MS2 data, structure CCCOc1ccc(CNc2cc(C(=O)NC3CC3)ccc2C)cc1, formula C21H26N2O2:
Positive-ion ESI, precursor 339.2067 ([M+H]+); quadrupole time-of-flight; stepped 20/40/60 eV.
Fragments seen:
m/z  I(rel)
339.207  0.03
282.150  0.76
203.118  0.04
149.096  0.31
148.077  0.02
147.080  0.02
107.050  1.00
77.039  0.06
Ion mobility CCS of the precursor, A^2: 185.3
